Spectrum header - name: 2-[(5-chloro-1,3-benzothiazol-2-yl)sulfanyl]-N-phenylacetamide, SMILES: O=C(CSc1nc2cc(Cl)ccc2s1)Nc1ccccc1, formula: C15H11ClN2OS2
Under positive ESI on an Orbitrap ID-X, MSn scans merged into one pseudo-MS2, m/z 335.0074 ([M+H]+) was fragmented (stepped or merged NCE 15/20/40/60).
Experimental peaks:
213.9546 = 999 [C8H5ClNS2+]
241.9495 = 943 [C9H5ClNOS2+]
169.9824 = 750 [C7H5ClNS+]
44.9793 = 210 [CHS+]
134.0057 = 107 [C7H4NS+]
150.0103 = 103
335.0073 = 96 [C15H12ClN2OS2+]
108.0026 = 76
135.0135 = 50 [C7H5NS+]
106.0650 = 42 [C7H8N+]
162.0119 = 31
142.9715 = 30
90.0337 = 20 [C6H4N+]
